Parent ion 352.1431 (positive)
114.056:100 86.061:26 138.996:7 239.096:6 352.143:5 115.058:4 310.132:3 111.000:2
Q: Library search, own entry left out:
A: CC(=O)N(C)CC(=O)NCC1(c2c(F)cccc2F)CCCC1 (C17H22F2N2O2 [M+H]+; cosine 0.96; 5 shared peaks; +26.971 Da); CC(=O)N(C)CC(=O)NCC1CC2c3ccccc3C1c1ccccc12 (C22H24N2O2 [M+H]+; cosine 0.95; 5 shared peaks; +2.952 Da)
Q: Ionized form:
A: [M+H]+
Q: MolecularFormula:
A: C17H22ClN3O3
Q: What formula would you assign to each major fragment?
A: 239.096 C12H16ClN2O+, 138.996 C7H4ClO+, 114.056 C5H8NO2+, 86.061 C4H8NO+
Q: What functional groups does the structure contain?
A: amide, benzene ring, aryl chloride
Q: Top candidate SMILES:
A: CC(=O)N(C)CC(=O)N1CCCN(C(=O)c2ccc(Cl)cc2)CC1
Q: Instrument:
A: Bruker timsTOF Pro 2
Q: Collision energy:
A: stepped 20/40/60 eV
Q: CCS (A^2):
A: 176.5
